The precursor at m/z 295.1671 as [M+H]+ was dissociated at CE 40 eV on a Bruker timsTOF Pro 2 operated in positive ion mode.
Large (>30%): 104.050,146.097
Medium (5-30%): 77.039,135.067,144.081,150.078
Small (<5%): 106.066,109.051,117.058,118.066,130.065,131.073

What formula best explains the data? C16H18N6. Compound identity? N-{5-methyl-[1,2,4]triazolo[1,5-a]pyrimidin-7-yl}-1-phenylpyrrolidin-3-amine. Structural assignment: Cc1cc(NC2CCN(c3ccccc3)C2)n2ncnc2n1.
